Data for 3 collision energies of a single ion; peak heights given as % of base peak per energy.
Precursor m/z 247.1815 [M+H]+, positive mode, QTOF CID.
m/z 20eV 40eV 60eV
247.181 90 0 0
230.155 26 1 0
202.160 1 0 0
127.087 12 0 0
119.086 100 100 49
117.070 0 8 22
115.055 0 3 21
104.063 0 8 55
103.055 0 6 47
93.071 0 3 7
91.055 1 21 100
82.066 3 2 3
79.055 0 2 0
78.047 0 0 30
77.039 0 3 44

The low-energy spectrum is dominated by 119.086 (C9H11+), the high-energy spectrum by 91.055 (C7H7+).
Q: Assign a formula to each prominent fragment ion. 230.155 C15H20NO+, 127.087 C6H11N2O+, 119.086 C9H11+, 117.070 C9H9+, 115.055 C9H7+, 104.063 C8H8+, 103.055 C8H7+, 91.055 C7H7+. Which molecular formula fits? C15H22N2O. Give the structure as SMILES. C1C(C(N)=O)C(C)CN1Cc1cccc(CC)c1.
